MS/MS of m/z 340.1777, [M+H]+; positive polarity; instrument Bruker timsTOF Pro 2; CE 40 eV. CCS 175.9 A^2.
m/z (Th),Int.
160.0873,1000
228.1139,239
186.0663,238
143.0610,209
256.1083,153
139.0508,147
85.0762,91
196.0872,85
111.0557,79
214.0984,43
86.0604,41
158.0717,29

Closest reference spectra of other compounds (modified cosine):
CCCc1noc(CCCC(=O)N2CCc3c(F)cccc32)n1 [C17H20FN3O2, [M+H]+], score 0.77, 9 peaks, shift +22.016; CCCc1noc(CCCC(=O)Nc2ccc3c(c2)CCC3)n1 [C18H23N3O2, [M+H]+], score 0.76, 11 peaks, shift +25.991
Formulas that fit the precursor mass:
C18H21N5O2 (+2.6 ppm), C14H27ClFN3O3 (-6.1 ppm), C15H22F5N3 (-8.7 ppm); 33 CHNOPSFCl formulas within 10 ppm
Top-ranked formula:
C18H21N5O2
Formula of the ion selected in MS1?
C18H22N5O2+
Peak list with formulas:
228.1139 C13H14N3O+; 186.0663 C10H8N3O+; 160.0873 C9H10N3+
Note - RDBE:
11
SMILES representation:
CCCc1noc(CCCC(=O)Nc2cccc(-c3ncc[nH]3)c2)n1
